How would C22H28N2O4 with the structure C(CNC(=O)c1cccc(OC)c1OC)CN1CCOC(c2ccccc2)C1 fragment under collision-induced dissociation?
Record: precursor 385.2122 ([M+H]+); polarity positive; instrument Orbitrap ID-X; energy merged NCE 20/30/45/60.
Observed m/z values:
222.1124	999
165.0545	930
385.2118	888
164.0705	60
122.0360	52
207.0890	52
144.0806	35
137.0596	28
178.1226	28
178.0862	26
150.0310	25
206.0812	25
